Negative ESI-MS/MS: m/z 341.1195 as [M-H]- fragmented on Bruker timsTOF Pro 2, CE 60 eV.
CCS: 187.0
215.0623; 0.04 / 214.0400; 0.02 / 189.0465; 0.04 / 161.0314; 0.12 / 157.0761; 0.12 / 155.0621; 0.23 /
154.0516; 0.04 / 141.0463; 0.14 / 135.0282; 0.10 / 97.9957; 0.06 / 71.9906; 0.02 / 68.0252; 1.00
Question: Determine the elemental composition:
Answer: C16H18N6OS
Question: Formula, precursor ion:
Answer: C16H17N6OS-
Question: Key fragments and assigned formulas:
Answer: 161.0314 C9H7NS-; 97.9957 C3H2N2S-; 68.0252 C2H2N3-
Question: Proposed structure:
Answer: Cc1ccccc1-c1cnc(NC(=O)NC(C)Cn2cncn2)s1
Question: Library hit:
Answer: 1-[5-(2-methylphenyl)-1,3-thiazol-2-yl]-3-[1-(1H-1,2,4-triazol-1-yl)propan-2-yl]urea
